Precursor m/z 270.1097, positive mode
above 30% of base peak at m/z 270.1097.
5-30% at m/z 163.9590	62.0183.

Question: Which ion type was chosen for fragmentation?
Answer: [M+Na]+
Question: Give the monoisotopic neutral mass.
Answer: 247.1208
Question: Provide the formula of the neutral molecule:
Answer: C14H17NO3
Question: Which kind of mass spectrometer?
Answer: Orbitrap ID-X
Question: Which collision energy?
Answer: NCE 30%
